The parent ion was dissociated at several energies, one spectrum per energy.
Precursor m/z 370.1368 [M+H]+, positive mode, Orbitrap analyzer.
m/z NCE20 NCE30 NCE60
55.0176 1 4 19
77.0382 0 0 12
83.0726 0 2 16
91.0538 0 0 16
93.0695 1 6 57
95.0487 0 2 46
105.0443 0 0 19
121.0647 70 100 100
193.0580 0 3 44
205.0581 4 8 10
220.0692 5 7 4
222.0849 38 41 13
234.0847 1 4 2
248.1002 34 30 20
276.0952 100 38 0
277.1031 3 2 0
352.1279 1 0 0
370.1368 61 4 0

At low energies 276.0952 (C11H13F3N3O2+) dominates the spectrum; 121.0647 (C8H9O+) does so at high energies.
Which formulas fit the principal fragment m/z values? 276.0952 C11H13F3N3O2+, 248.1002 C10H13F3N3O+, 222.0849 C8H11F3N3O+, 205.0581 C8H8F3N2O+, 193.0580 C7H8F3N2O+, 121.0647 C8H9O+, 105.0443 C6H5N2+, 95.0487 C6H7O+. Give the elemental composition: C17H18F3N3O3. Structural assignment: c1(C(F)(F)F)nnc(C2CCCN(C(=O)C(C)Oc3ccccc3)C2)o1.
